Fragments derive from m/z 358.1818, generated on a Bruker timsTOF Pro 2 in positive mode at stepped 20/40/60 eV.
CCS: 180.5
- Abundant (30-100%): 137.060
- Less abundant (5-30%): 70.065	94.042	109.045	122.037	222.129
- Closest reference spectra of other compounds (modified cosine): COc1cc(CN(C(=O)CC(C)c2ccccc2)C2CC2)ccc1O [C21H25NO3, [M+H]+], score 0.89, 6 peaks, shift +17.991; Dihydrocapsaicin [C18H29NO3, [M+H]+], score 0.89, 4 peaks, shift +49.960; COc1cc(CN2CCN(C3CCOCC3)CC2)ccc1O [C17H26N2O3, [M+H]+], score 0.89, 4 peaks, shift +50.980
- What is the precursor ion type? [M+H]+
- What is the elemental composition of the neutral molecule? C21H24FNO3
- Key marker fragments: 109.045 = fluorobenzyl
- Canonical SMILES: C1CC1N(Cc1ccc(O)c(OC)c1)C(=O)C(C)Cc1ccccc1F
